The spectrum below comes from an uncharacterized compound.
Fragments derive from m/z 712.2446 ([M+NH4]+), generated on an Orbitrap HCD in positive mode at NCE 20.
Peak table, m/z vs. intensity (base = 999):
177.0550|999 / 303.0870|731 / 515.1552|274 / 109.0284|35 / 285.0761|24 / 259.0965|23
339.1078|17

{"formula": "C32H38O17", "smiles": "COc1cc(C=CC(=O)OCC2OC(CO)(OC3OC(CO)C(O)C(O)C3O)C(OC(=O)C=Cc3ccc(O)c(OC)c3)C2O)ccc1O", "name": "helonioside A"}
